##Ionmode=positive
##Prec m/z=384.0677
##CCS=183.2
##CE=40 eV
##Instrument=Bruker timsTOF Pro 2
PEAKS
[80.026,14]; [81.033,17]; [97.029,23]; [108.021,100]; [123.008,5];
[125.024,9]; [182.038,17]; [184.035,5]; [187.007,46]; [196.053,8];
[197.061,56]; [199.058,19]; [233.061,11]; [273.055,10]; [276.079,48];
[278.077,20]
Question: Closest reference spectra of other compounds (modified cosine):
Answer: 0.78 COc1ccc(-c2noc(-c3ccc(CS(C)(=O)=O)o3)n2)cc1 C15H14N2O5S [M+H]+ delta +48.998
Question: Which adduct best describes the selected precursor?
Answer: [M+H]+
Question: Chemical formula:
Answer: C17H18ClNO5S
Question: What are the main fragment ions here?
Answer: 276.079 C15H15ClNO2+; 187.007 C7H7O4S+; 182.038 C9H9ClNO+; 97.029 C5H5O2+; 81.033 C5H5O+
Question: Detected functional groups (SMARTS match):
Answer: amide; sulfone; methoxy; benzene ring; furan; aryl chloride
Question: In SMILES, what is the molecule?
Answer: C(c1ccc(C(=O)N2CCCc3c(Cl)ccc(OC)c32)o1)S(C)(=O)=O
